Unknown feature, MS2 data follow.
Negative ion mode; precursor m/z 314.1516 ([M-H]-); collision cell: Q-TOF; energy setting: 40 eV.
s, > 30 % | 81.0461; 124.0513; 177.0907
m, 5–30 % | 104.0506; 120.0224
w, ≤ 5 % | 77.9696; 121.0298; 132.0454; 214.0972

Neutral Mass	315.1583
Precursor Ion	C17H20N3O3-
Formula	C17H21N3O3
Smiles	Cn1nccc1C(=O)NCc1cccc(C(=O)OC(C)(C)C)c1
Name	tert-butyl 3-{[(1-methyl-1H-pyrazol-5-yl)formamido]methyl}benzoate
